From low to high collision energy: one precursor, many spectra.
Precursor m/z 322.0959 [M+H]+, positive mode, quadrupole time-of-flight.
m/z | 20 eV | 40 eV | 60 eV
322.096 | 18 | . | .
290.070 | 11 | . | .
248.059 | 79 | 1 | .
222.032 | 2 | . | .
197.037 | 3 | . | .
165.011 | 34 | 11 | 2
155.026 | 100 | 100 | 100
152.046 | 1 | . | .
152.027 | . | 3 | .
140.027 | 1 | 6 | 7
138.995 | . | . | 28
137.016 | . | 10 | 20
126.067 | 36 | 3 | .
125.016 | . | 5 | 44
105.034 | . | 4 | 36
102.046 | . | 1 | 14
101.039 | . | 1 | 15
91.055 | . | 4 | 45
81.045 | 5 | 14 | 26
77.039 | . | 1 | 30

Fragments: 290.070 C14H13ClN3O2+; 248.059 C12H11ClN3O+; 165.011 C9H6ClO+; 155.026 C8H8ClO+; 137.016 C8H6Cl+; 126.067 C5H8N3O+; 125.016 C7H6Cl+; 102.046 C8H6+
Formula: C15H16ClN3O3
Smiles: COC(=O)CC(NC(=O)Cn1cccn1)c1ccccc1Cl
